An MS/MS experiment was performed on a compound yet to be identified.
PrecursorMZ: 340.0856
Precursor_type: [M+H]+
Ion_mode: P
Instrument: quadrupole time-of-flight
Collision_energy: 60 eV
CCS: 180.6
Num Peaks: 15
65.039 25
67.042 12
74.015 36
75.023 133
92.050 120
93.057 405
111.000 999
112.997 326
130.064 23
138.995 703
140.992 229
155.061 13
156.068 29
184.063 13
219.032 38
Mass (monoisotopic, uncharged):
339.0775
Formula, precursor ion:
C18H15ClN3O2+
Base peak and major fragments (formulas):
138.995 C7H4ClO+; 111.000 C6H4Cl+; 93.057 C6H7N+
m/z 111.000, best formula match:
C6H4Cl+
Precursor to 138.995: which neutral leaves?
C11H11N3O
What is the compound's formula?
C18H14ClN3O2
Unsaturation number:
13
What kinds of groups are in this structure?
amide, benzene ring, pyridine, aryl chloride
Predicted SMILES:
O=C(Nc1ncccc1OCc1ccncc1)c1ccc(Cl)cc1
